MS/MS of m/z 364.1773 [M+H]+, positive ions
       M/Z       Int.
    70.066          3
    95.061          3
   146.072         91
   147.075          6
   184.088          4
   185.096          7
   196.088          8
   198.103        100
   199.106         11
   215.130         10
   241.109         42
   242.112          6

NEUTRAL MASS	363.1695
FORMULA	C20H21N5O2
FRAGMENTS	241.109 C13H13N4O+, 215.130 C12H15N4+, 198.103 C12H12N3+, 196.088 C12H10N3+, 184.088 C11H10N3+, 146.072 C8H8N3+, 70.066 C4H8N+
GROUPS	methoxy, urea, benzene ring, pyrrolidine
SMILES	COc1ccc(NC(=O)N2CCCC2c2nc(-c3ccccc3)n[nH]2)cc1
INSTRUMENT	Bruker timsTOF Pro 2
COLLISION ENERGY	40 eV
CCS	192.1
